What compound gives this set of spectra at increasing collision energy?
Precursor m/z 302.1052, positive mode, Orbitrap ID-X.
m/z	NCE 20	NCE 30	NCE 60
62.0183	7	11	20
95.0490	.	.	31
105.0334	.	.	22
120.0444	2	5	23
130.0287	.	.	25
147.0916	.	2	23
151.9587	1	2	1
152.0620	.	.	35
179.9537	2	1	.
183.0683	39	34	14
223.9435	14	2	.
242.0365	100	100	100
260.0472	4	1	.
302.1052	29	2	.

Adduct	[M+H]+
Fragments	242.0365 C14H9ClNO+, 183.0683 C9H12ClN2+, 147.0916 C9H11N2+, 130.0287 C8H4NO+, 120.0444 C7H6NO+, 105.0334 C7H5O+
Formula	C16H16ClN3O
Smiles	CN1C(=O)c2ccccc2NC(c2ccccc2Cl)N1C
